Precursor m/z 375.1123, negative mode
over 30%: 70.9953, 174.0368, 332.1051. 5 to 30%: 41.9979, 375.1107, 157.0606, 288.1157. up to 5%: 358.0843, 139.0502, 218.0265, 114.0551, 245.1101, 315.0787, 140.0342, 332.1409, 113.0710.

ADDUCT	[M-H]-
NEUTRAL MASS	376.1205
FORMULA	C17H20N4O4S
FRAGMENTS	332.1051 C16H18N3O3S-, 288.1157 C15H18N3OS-, 174.0368 C10H8NS-, 157.0606 C6H9N2O3-, 41.9979 CNO-
SMILES	Cc1nc(-c2ccccc2)sc1C(=O)NC(CCCNC(N)=O)C(=O)O
NAME	EiM08-03954
INSTRUMENT	Orbitrap ID-X
COLLISION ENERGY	stepped or merged NCE 20/30/60
